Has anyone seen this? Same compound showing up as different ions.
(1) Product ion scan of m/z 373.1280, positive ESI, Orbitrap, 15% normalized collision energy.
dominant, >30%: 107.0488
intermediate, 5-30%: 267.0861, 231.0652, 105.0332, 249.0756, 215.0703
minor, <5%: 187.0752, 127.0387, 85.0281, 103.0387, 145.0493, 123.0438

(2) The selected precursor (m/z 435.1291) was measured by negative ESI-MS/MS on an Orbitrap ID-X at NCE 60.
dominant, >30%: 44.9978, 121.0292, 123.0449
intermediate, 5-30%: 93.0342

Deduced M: 390.1313 from 373.1280 as [M+H-H2O]+; 390.1309 from 435.1291 as [M+HCOO]-.
Formula: C20H22O8
Fragments: from the [M+HCOO]- precursor, 123.0449 C7H7O2-, 121.0292 C7H5O2-, 93.0342 C6H5O-, 44.9978 CHO2-
Np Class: Shikimates and Phenylpropanoids; Phenolic acids (C6-C1)
Name: Populin
Smiles: c1cccc(C(=O)OCC2OC(Oc3ccccc3CO)C(O)C(O)C2O)c1
